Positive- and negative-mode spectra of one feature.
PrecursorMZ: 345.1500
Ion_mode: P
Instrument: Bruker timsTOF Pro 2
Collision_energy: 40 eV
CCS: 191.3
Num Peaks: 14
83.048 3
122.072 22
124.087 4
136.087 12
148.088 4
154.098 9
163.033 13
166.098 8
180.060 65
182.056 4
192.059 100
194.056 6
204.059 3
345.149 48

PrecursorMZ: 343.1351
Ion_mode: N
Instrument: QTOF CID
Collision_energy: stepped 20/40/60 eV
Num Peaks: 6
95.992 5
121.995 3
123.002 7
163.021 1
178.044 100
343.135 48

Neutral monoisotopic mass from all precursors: 344.1427 from 345.1500 as [M+H]+, 344.1424 from 343.1351 as [M-H]-.
formula: C16H20N6OS
fragments: from the [M-H]- precursor, 178.044 C8H8N3S-
smiles: CCc1nc(NCc2nnc(C3CCOCC3)[nH]2)c2ccsc2n1
name: 2-ethyl-N-{[5-(oxan-4-yl)-4H-1,2,4-triazol-3-yl]methyl}thieno[2,3-d]pyrimidin-4-amine
